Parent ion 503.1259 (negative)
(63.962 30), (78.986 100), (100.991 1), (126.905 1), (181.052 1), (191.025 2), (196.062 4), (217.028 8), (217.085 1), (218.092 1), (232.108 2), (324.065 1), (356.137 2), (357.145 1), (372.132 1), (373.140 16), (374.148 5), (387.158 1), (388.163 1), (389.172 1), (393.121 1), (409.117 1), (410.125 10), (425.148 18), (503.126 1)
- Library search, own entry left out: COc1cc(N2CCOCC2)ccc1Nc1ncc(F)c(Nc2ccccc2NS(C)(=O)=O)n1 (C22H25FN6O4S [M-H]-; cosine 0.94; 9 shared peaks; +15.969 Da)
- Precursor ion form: [M-H]-
- Exact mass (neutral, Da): 504.1347
- Neutral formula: C22H25ClN6O4S
- Major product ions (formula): 425.148 C21H22ClN6O2-; 196.062 C10H6N5-; 78.986 CH3O2S-; 63.962 O2S-
- double_bond_equivalents: 13
- Groups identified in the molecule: methoxy; aniline nitrogen; sulfonamide; benzene ring; morpholine; pyrimidine; aryl chloride
- Structure, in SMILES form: COc1cc(N2CCOCC2)ccc1Nc1ncc(Cl)c(Nc2ccccc2NS(C)(=O)=O)n1
- Instrument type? Orbitrap ID-X
- Collision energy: NCE 45
